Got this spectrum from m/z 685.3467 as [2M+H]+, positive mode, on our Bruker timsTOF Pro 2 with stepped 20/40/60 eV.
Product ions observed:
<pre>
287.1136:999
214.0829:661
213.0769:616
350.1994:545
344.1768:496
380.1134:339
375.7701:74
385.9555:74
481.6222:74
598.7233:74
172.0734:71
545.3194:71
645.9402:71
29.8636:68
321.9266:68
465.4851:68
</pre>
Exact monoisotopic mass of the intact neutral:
342.1692
Molecular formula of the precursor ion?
C36H45N8O6+
What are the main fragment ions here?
287.1136 C14H15N4O3+, 213.0769 C11H9N4O+
What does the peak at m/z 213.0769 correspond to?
C11H9N4O+
Write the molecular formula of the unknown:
C18H22N4O3
double_bond_equivalents:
10
What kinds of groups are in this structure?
ester; amide; methoxy; benzene ring
Q: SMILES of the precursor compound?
COC(=O)CC1Cc2ccccc2N1C(=O)c1ncn(C(C)(C)C)n1
